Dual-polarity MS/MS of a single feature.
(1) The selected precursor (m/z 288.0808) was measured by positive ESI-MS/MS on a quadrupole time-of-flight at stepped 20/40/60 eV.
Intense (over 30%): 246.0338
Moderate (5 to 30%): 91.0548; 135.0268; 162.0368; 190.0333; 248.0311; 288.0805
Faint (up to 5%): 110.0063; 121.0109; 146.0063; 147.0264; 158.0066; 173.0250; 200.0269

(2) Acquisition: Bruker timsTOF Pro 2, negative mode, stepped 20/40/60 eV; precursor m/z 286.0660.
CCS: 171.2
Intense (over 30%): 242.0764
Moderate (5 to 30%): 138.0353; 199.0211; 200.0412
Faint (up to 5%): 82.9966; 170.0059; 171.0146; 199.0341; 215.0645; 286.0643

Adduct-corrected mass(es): 287.0735 from 288.0808 as [M+H]+; 287.0733 from 286.0660 as [M-H]-.
formula	C14H13N3O2S
fragments	from the [M-H]- precursor, 242.0764 C13H12N3S-
smiles	C(C)(C)n1ncc2c(C(=O)O)cc(-c3cccs3)nc21
